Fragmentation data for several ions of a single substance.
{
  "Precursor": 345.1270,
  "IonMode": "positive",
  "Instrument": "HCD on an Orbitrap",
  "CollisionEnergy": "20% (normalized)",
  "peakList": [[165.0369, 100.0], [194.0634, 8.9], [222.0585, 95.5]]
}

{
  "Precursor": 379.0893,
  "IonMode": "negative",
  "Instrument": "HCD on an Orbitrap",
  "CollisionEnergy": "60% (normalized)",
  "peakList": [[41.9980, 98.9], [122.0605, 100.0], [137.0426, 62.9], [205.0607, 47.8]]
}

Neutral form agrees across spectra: 344.1197 from 345.1270 as [M+H]+, 344.1199 from 379.0893 as [M+Cl]-.
{"formula": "C18H20N2O3S", "fragments": "from the [M+H]+ precursor, 222.0585 C11H12NO2S+, 194.0634 C10H12NOS+, 165.0369 C9H9OS+", "smiles": "COc1cccc(NC(=O)CNC(=O)c2cc3c(s2)CCCC3)c1"}
